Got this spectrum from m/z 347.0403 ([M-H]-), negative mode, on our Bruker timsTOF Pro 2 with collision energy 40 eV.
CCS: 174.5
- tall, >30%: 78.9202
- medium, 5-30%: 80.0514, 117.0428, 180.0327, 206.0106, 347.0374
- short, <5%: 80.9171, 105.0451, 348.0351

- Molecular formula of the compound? C16H17BrN2O2
- Can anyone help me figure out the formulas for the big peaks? 105.0451 C6H5N2-; 80.0514 C5H6N-; 78.9202 Br-
- SMILES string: Cc1[nH]ccc1C(=O)N1CCOC(c2ccccc2Br)C1
